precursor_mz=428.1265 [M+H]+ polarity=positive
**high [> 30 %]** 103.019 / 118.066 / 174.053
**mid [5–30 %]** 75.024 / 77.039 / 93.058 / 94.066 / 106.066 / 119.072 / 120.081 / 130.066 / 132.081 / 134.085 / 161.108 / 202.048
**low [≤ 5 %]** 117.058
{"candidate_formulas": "C14H23F6N3OS2 (+1.3 ppm), C13H23ClFN7O4S (-2.9 ppm), C19H20F3N3O3S (+3.5 ppm), C13H23ClF5N5OS (-9.3 ppm); 219 CHNOPSFCl formulas within 10 ppm", "formula": "C19H20F3N3O3S", "fragments": "202.048 C9H7F3NO+, 174.053 C8H7F3N+, 132.081 C9H10N+, 120.081 C8H10N+, 94.066 C6H8N+", "groups": "amide, aniline nitrogen, sulfonamide, benzene ring, pyrrolidine, trifluoromethyl", "smiles": "O=C(NCC(F)(F)F)c1ccc(S(=O)(=O)N2CCC(Nc3ccccc3)C2)cc1", "name": "4-{[3-(phenylamino)pyrrolidin-1-yl]sulfonyl}-N-(2,2,2-trifluoroethyl)benzamide", "instrument": "Bruker timsTOF Pro 2", "collision_energy": "60 eV", "ccs": "201.7"}
